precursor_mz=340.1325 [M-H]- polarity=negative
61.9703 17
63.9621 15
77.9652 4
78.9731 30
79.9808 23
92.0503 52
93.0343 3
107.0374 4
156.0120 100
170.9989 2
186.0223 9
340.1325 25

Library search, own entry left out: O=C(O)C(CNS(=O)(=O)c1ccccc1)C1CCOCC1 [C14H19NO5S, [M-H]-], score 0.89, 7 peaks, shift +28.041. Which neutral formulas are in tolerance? C17H24ClNO4 (+1.1 ppm), C15H23N3O4S (-3.4 ppm), C11H25ClN5O3P (+4.2 ppm), C15H20F5NO2 (-4.8 ppm); 27 CHNOPSFCl formulas within 5 ppm. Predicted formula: C15H23N3O4S. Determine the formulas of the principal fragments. 156.0120 C6H6NO2S-; 92.0503 C6H6N-; 78.9731 HNO2S-. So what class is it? Benzenesulfonamides. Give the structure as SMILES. O=S(N)(=O)c1ccc(OC)c(C(=O)NCC2CCCN2CC)c1. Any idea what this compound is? Levosulpiride. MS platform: Orbitrap ID-X, MSn scans merged into one pseudo-MS2. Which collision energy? stepped or merged NCE 20/30/40/45/60.
